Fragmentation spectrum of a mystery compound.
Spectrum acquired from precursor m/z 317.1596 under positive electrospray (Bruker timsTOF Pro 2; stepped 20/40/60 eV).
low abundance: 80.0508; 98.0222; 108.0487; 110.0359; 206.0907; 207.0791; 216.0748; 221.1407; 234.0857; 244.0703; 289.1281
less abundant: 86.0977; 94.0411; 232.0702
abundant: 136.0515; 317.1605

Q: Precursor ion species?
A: [M+H]+
Q: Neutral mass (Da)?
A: 316.1511
Q: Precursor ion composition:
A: C14H20F3N4O+
Q: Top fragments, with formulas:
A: 244.0703 C10H9F3N3O+; 232.0702 C9H9F3N3O+; 221.1407 C11H17N4O+; 206.0907 C8H11F3N3+; 136.0515 C6H6N3O+; 86.0977 C5H12N+
Q: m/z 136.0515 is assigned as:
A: C6H6N3O+
Q: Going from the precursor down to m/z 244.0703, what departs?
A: C4H11N
Q: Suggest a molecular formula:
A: C14H19F3N4O
Q: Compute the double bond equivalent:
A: 6
Q: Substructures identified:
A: amide; pyrazole; trifluoromethyl
Q: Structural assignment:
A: CCN(C(=O)c1cnn2c1NC(C)CC2C(F)(F)F)C1CC1
